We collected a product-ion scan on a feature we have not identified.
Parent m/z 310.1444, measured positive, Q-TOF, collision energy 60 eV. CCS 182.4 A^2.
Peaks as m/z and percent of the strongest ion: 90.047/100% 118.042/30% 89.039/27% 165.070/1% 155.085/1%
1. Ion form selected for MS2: [M+H-NH3]+
2. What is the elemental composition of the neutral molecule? C19H22N2O3
3. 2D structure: N(CC(C)(C)C(N)=O)C(=O)c1ccc(COc2ccccc2)cc1
4. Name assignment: 2,2-dimethyl-3-{[4-(phenoxymethyl)phenyl]formamido}propanamide
